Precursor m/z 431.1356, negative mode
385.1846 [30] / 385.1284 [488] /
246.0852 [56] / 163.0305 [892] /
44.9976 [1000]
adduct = [M+HCOO]-
candidate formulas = C14H28ClFN4OS2 (-0.8 ppm), C17H18F4N4O2 (+2.1 ppm), C17H27ClN4S2 (+2.2 ppm), C22H21ClF2N2 (+3.3 ppm), C18H27Cl2F3O (-4.4 ppm); 63 CHNOPSFCl formulas within 5 ppm
formula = C17H18F4N4O2
fragments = 385.1284 C17H17F4N4O2-
smiles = C1CC(C(=O)NCC(F)(F)F)CCN1Cc1noc(-c2ccc(F)cc2)n1
instrument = Orbitrap ID-X
collision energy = NCE 15
